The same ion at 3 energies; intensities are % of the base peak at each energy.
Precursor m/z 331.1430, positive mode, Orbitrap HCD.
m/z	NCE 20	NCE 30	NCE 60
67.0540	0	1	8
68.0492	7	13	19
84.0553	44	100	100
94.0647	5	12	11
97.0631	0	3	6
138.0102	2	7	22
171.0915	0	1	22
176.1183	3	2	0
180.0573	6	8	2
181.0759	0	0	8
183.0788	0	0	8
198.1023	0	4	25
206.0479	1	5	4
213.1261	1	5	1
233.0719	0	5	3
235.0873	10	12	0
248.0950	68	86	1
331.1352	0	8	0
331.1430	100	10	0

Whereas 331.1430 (C16H20ClN6+) is the most intense fragment under gentle conditions, 84.0553 (C3H6N3+) prevails under harsh ones.
{"adduct": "[M+H]+", "formula": "C16H19ClN6", "smiles": "CC(C)c1c(NCc2cnnn2C)cnn1-c1ccccc1Cl"}
